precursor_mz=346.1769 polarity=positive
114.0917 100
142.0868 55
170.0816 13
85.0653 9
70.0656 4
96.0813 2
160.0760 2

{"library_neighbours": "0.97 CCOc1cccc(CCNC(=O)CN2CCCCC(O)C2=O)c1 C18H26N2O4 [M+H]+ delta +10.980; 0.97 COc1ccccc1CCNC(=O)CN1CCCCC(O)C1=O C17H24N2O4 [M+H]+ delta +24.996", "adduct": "[M+H]+", "formula": "C18H23N3O4", "groups": "amide, lactam, alcohol, benzene ring", "name": "2-(3-hydroxy-2-oxoazepan-1-yl)-N-[2-(2-oxo-2,3-dihydro-1H-indol-1-yl)ethyl]acetamide", "smiles": "O=C(CN1CCCCC(O)C1=O)NCCN1C(=O)Cc2ccccc21", "instrument": "Bruker timsTOF Pro 2", "collision_energy": "40 eV", "ccs": "182.2"}
